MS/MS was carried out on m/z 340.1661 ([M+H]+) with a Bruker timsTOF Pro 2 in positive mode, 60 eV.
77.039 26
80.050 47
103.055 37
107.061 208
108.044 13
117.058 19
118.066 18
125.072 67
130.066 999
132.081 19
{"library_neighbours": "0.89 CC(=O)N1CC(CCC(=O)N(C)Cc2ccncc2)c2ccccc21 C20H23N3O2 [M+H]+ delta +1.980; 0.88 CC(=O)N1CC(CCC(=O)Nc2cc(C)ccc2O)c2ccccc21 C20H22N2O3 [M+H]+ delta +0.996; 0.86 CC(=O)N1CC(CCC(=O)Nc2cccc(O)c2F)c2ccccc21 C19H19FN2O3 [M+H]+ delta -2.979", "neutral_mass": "339.1583", "candidate_formulas": "C19H21N3O3 (+1.6 ppm), C18H26ClNO3 (-3.8 ppm), C14H30ClN3S2 (+5.5 ppm), C15H17N9O (+9.5 ppm); 44 CHNOPSFCl formulas within 10 ppm", "formula": "C19H21N3O3", "smiles": "C(O)c1ccncc1NC(=O)CCC1CN(C(C)=O)c2ccccc21", "name": "3-(1-acetyl-2,3-dihydro-1H-indol-3-yl)-N-[4-(hydroxymethyl)pyridin-3-yl]propanamide"}
